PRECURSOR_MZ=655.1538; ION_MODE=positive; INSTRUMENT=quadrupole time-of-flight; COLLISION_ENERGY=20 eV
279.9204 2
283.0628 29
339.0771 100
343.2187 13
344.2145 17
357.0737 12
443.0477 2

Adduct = [2M+Na]+
Formula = C14H13ClN6O
